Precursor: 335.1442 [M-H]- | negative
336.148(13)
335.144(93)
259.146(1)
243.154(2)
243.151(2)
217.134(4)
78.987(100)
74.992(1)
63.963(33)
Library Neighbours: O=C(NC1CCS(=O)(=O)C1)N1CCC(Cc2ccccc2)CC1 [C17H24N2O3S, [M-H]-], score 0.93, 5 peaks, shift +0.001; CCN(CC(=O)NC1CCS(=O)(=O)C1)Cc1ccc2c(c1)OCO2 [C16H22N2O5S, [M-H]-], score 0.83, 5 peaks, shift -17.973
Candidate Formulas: C25H20O (+0.2 ppm), C17H24N2O3S (+2.1 ppm), C15H26FO5P (+3.8 ppm), C10H24F3N4O3P (-6.9 ppm); 50 CHNOPSFCl formulas within 10 ppm
Formula: C17H24N2O3S
Precursor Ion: C17H23N2O3S-
Smiles: Cc1ccccc1C1CCN(C(=O)NC2CCS(=O)(=O)C2)CC1
Instrument: Bruker timsTOF Pro 2
Collision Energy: 20/40/60 eV combined
Ccs: 187.8
